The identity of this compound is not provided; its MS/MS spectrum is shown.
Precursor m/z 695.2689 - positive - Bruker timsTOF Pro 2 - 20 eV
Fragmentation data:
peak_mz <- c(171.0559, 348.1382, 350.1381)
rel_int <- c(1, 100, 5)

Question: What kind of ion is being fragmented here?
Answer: [2M+H]+
Question: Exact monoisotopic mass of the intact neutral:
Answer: 347.1304
Question: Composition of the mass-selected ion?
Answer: C34H43N6O6S2+
Question: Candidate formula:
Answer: C17H21N3O3S
Question: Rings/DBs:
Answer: 9
Question: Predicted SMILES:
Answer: CS(=O)(=O)CC1CCCN(C(=O)c2cnn(-c3ccccc3)c2)C1
